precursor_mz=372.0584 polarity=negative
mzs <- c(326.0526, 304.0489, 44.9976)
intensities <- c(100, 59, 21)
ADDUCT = [M+HCOO]-
FORMULA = C14H17NO4S2
FRAGMENTS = 326.0526 C14H16NO4S2-; 44.9976 CHO2-
INSTRUMENT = Orbitrap ID-X
COLLISION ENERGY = NCE 15
